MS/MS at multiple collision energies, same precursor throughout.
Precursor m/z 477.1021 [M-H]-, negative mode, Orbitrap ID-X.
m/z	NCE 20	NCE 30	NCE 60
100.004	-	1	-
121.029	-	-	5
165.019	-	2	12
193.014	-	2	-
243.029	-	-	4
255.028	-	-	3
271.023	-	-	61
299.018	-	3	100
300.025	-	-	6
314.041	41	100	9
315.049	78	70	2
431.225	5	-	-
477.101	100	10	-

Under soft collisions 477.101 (C22H21O12-) leads; under hard collisions 299.018 (C15H7O7-) leads.
- Assign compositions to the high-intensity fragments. 315.049 C16H11O7-; 314.041 C16H10O7-; 299.018 C15H7O7-; 271.023 C14H7O6-
- Which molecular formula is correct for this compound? C22H22O12
- To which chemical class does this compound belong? Flavonoids / Flavonoid glycosides
- Translate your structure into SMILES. COc1cc(O)c2c(=O)c(OC3OC(CO)C(O)C(O)C3O)c(-c3ccc(O)c(O)c3)oc2c1
- Annotated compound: Rhamnetin 3-O-
